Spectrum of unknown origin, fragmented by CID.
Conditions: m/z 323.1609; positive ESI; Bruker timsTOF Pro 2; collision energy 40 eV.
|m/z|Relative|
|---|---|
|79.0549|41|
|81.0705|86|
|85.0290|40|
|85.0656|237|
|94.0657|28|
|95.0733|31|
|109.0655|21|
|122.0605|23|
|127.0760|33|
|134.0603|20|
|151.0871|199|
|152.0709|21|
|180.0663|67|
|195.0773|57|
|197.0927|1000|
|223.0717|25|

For [M+H]+ the neutral molecule weighs 323.1609 - 1.0073 = 322.1536.
Candidates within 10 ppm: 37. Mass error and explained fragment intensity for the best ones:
C16H22N2O5 +2.3 ppm, 100%
C14H24F2N2O2S +3.0 ppm, 98%
C10H23N6O4P +5.5 ppm, 93%
Formula C16H22N2O5 matches the most product ion signal (+2.3 ppm, 7 rings plus double bonds).
Candidate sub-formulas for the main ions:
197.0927 C9H13N2O3+, loss of C7H10O2
180.0663 C9H10NO3+, loss of C7H13NO2
151.0871 C8H11N2O+, loss of C8H12O4
85.0656 C5H9O+, loss of C11H14N2O4
81.0705 C6H9+, loss of C10H14N2O5
Possible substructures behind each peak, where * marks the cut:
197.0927 *N1CCC(c2cc(C(=O)O)on2)CC1
180.0663 *CCC(CC*)c1cc(C(=O)O)on1
151.0871 *c1cc(C2CCN(*)CC2)no1
85.0656 *C1CCCCO1
Everything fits O=C(O)c1cc(C2CCN(C(=O)CC3CCCCO3)CC2)no1, a C16H22N2O5 molecule.
